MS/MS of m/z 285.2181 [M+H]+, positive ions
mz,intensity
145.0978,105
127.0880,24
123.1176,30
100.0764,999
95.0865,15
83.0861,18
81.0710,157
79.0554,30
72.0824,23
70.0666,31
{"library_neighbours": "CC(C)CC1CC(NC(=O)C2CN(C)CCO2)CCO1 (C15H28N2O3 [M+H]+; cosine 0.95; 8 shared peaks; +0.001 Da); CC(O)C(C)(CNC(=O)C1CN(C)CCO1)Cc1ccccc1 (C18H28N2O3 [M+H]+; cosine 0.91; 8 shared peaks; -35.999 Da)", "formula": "C15H28N2O3", "fragments": "145.0978 C6H13N2O2+, 100.0764 C5H10NO+, 81.0710 C6H9+, 79.0554 C6H7+, 70.0666 C4H8N+", "name": "N-(2-cyclohexyl-1-hydroxypropan-2-yl)-4-methylmorpholine-2-carboxamide", "smiles": "N1(C)CCOC(C(=O)NC(C)(CO)C2CCCCC2)C1", "instrument": "Bruker timsTOF Pro 2", "collision_energy": "40 eV", "ccs": "176.8"}
